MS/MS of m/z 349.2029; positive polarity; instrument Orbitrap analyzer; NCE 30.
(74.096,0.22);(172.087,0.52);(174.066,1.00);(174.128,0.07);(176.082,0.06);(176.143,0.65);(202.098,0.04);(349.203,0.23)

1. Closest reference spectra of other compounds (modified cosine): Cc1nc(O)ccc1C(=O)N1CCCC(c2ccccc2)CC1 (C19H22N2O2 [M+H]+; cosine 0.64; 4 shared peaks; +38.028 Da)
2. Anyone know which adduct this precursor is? [M+H]+
3. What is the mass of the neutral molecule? 348.1950
4. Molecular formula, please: C21H24N4O
5. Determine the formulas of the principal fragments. 176.143 C12H18N+; 174.128 C12H16N+; 174.066 C9H8N3O+
6. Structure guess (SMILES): Cc1nc2ccnn2c(C)c1C(=O)N1CCCC(c2ccccc2)CC1
